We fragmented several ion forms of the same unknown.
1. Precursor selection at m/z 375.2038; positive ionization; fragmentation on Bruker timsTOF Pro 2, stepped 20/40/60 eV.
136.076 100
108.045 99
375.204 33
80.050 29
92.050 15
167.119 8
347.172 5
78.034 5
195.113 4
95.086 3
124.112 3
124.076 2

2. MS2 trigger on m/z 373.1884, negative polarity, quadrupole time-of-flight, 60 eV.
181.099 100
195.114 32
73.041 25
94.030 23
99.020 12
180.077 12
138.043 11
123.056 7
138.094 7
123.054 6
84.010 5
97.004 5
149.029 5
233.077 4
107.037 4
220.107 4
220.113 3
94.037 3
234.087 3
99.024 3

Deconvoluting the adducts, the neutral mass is 374.1965 from 375.2038 as [M+H]+, 374.1957 from 373.1884 as [M-H]-.
Formula	C19H26N4O4
Fragments	from the [M-H]- precursor, 195.114 C10H15N2O2-; 181.099 C9H13N2O2-; 99.020 C3H3N2O2-; 94.030 C5H4NO-; 73.041 C2H5N2O-
Smiles	CCOc1ncccc1CNC(=O)CN1C(=O)NC2(CCCCC2C)C1=O
Name	N-[(2-ethoxypyridin-3-yl)methyl]-2-{6-methyl-2,4-dioxo-1,3-diazaspiro[4.5]decan-3-yl}acetamide
